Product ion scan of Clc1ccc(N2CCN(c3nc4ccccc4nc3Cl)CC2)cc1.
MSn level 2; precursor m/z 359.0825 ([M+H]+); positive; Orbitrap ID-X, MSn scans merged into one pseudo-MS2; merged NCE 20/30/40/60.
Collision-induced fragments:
206.0480, 100 C10H9ClN3+ | 359.0823, 28 C18H17Cl2N4+ | 130.0399, 22 | 129.0447, 21 C8H5N2+ | 147.0552, 10 | 143.0604, 8 C9H7N2+ | 170.0713, 8 C10H8N3+ | 119.0729, 8 C8H9N+ | 120.0444, 7 | 75.0228, 6 C6H3+ | 154.0417, 5 C8H9ClN+ | 118.0650, 4 C8H8N+ | 51.0229, 4 C4H3+ | 102.0337, 3 C7H4N+ | 144.0557, 3 C8H6N3+ | 92.0495, 3 C6H6N+ | 163.0058, 3 C8H4ClN2+ | 179.0371, 2 C9H8ClN2+
